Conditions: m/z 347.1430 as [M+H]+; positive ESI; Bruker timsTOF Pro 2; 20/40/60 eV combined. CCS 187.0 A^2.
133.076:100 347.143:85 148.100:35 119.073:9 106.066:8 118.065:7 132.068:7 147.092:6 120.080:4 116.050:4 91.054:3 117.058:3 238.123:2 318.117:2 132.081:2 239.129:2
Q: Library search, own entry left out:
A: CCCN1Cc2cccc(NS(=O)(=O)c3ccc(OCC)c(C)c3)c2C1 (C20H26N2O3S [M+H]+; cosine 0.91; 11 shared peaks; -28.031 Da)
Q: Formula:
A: C18H22N2O3S
Q: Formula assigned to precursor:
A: C18H23N2O3S+
Q: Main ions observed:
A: 148.100 C9H12N2+, 133.076 C8H9N2+, 119.073 C8H9N+
Q: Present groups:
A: methoxy; tertiary amine; aniline nitrogen; sulfonamide; benzene ring
Q: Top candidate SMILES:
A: COc1c(C)cc(S(=O)(=O)Nc2cccc3c2CN(C)C3)cc1C
